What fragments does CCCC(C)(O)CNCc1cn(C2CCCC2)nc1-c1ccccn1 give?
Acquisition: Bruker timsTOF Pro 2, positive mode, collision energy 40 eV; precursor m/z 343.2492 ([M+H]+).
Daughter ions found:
130.0655 11
158.0717 81
226.1343 100
